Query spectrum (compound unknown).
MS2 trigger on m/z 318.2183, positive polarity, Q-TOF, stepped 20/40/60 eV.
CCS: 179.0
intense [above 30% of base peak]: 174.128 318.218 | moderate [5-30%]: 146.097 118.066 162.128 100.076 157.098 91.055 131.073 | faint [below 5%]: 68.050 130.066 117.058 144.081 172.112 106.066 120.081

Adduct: [M+H]+
Neutral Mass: 317.2103
Precursor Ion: C18H28N3O2+
Fragments: 174.128 C12H16N+, 146.097 C10H12N+, 118.066 C8H8N+
Diagnostic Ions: 91.055 = benzyl/tropylium
Formula: C18H27N3O2
Rdbe: 7
Groups: amide, methoxy, secondary amine, aniline nitrogen, benzene ring, piperidine, pyrrolidine
Smiles: COC1CNC(C(=O)NCc2ccccc2N2CCCCC2)C1
